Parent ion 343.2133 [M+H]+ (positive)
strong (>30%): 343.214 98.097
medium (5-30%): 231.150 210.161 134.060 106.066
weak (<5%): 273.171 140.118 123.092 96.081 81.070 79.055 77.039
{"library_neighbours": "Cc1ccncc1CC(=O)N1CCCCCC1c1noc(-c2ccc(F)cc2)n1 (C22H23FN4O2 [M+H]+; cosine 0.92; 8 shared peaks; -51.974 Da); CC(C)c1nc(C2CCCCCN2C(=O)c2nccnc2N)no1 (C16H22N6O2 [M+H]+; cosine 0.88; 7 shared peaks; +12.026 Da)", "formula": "C19H26N4O2", "fragments": "231.150 C14H19N2O+; 210.161 C11H20N3O+; 134.060 C8H8NO+; 106.066 C7H8N+; 98.097 C6H12N+", "groups": "amide, pyridine", "smiles": "Cc1ccc(CC(=O)N2CCCCCC2c2noc(C(C)C)n2)cn1", "instrument": "Bruker timsTOF Pro 2", "collision_energy": "20/40/60 eV combined", "ccs": "192.0"}
